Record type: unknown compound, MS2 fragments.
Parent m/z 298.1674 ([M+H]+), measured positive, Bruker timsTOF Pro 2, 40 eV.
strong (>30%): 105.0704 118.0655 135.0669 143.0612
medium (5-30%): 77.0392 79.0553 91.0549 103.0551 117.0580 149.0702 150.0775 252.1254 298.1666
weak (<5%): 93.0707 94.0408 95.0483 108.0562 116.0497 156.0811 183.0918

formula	C16H19N5O
smiles	CCOCc1ccccc1CNc1ccc2nc(C)nn2n1
name	N-{[2-(ethoxymethyl)phenyl]methyl}-2-methyl-[1,2,4]triazolo[1,5-b]pyridazin-6-amine
